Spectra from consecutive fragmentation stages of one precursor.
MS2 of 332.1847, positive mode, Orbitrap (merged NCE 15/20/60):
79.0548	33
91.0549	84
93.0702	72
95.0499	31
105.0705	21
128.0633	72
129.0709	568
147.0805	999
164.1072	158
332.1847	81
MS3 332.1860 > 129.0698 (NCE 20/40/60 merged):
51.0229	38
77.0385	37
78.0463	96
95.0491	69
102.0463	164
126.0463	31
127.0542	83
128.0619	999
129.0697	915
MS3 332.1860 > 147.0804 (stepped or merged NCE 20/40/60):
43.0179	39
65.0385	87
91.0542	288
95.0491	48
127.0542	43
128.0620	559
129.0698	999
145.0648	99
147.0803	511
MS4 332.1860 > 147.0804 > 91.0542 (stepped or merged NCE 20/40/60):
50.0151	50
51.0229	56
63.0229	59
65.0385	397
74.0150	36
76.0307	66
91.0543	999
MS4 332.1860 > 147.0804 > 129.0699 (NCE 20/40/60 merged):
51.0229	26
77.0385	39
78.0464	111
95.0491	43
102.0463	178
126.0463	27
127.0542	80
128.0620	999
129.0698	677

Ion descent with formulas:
C19H26NO4+ -(C9H17NO4)-> C10H9+
C19H26NO4+ -(C9H15NO3)-> C10H11O+ -(C3H4O)-> C7H7+
C19H26NO4+ -(C9H15NO3)-> C10H11O+ -(H2O)-> C10H9+
Precursor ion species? [M+H]+
Suggest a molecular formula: C19H25NO4
Which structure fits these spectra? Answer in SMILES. CC(C)c1ccccc1C(=O)NC1CCOC2(C1)CC(C(=O)O)C2
Identity: 8-[2-(propan-2-yl)benzamido]-5-oxaspiro[3.5]nonane-2-carboxylic acid
